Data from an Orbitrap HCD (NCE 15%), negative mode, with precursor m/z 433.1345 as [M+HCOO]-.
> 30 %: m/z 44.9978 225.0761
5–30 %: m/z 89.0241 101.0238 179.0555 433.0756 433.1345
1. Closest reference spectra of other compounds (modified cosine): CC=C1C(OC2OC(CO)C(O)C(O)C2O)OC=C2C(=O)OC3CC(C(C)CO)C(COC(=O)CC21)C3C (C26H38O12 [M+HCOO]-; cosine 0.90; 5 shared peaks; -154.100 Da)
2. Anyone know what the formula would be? C17H24O10
3. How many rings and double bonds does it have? 6
4. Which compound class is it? Lipids and lipid-like molecules > Prenol lipids > Terpene glycosides
5. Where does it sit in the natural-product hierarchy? Terpenoids > Monoterpenoids > Iridoids monoterpenoids
6. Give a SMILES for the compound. COC(=O)C1=COC(OC2OC(CO)C(O)C(O)C2O)C2C(C)CC(=O)C12
7. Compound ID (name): Verbenalin
8. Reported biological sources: Verbena officinalis, Verbena hastata, Penstemon secundiflorus, among others
